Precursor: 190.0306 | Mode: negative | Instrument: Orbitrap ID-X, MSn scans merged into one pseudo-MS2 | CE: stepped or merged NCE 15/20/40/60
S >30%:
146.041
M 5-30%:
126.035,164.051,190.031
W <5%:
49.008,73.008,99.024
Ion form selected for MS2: [M-H]-. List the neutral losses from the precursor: CO2 (carbon dioxide) to 146.041. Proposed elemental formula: C10H6FNO2. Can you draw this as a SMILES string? O=C(O)c1cnc2c(F)cccc2c1.
